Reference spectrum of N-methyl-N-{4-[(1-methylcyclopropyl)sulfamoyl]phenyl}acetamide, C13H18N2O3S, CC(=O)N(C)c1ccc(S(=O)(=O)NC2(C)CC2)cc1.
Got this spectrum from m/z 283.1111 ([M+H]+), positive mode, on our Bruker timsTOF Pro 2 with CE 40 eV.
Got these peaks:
> 30 %: m/z 106.0657 [C7H8N+] 107.0733 [C7H9N+] 122.0607 148.0764 [C9H10NO+] 149.0841 [C9H11NO+]
5–30 %: m/z 79.0543 [C6H7+]
